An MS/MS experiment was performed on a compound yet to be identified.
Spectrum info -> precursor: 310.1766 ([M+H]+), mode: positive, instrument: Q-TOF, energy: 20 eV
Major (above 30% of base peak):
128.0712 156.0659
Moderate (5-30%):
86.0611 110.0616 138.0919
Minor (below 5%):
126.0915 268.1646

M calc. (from [M+H]+): 310.1766 - 1.0073 = 309.1693 Da
Formula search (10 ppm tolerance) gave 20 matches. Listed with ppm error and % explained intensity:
C15H23N3O4 +1.5 ppm, 100%
C10H24ClN7O2 +4.3 ppm, 94%
C9H24N7O3P +4.8 ppm, 100%
C13H22F3N3O2 +9.4 ppm, 58%
Tied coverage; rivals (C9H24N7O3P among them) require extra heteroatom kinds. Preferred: C15H23N3O4, +1.5 ppm, RDBE 6.
Top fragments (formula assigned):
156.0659 C7H10NO3+, loss of C8H14N2O
138.0919 C8H12NO+, loss of C7H12N2O3
128.0712 C6H10NO2+, loss of C9H14N2O2
110.0616 C6H8NO+, loss of C9H16N2O3
86.0611 C4H8NO+, loss of C11H16N2O3
Annotation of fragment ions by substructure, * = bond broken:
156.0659 *C(=O)C1COCCN1C(C)=O
138.0919 *Cc1c(CC)noc1CC
128.0712 *C1COCCN1C(C)=O
The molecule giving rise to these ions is CC(=O)N1CCOCC1C(=O)NCc1c(CC)noc1CC (C15H23N3O4).
